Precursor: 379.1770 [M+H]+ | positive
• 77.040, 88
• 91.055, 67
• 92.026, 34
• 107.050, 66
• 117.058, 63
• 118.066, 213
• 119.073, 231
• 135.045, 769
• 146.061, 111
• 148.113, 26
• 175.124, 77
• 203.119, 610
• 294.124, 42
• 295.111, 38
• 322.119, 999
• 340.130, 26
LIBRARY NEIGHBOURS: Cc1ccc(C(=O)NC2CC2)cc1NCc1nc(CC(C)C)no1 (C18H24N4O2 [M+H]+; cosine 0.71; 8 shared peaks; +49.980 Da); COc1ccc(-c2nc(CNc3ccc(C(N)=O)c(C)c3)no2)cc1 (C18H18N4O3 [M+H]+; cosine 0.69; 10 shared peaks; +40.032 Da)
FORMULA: C21H22N4O3
FRAGMENTS: 322.119 C18H16N3O3+; 203.119 C12H15N2O+; 175.124 C11H15N2+; 146.061 C9H8NO+; 119.073 C8H9N+; 118.066 C8H8N+; 91.055 C7H7+; 77.040 C6H5+
NAME: N-cyclopropyl-3-({[5-(4-methoxyphenyl)-1,2,4-oxadiazol-3-yl]methyl}amino)-4-methylbenzamide
SMILES: COc1ccc(-c2nc(CNc3cc(C(=O)NC4CC4)ccc3C)no2)cc1
INSTRUMENT: Bruker timsTOF Pro 2
COLLISION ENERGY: 20/40/60 eV combined
CCS: 194.0
